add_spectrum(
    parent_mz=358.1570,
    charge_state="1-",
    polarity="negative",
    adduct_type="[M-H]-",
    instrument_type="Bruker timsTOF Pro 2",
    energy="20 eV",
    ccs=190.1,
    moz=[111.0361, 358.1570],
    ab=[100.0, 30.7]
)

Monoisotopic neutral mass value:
359.1645
Chemical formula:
C19H22FN3O3
Translate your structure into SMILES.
COc1cccc(CNC(=O)Nc2ccncc2F)c1OC1CCCC1
